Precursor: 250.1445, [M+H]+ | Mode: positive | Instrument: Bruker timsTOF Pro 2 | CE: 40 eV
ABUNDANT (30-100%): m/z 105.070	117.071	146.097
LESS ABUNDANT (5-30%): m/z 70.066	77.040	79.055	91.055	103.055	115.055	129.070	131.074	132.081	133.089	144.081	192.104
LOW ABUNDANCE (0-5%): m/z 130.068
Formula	C14H19NO3
Smiles	CC1COC(c2ccccc2)C(C)N1CC(=O)O
